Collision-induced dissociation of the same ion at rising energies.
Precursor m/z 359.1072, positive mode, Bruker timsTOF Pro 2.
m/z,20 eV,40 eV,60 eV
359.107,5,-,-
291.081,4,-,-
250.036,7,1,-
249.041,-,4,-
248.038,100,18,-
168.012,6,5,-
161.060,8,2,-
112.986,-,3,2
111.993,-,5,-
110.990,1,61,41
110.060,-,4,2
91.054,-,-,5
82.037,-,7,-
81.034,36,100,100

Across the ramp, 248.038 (C12H10NO3S+) is the base peak at the low end and 81.034 (C5H5O+) at the high end.
{"adduct": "[M+H]+", "formula": "C18H18N2O4S", "smiles": "CN(Cc1ccco1)C(=O)c1ccc(C(=O)N(C)Cc2ccco2)s1"}
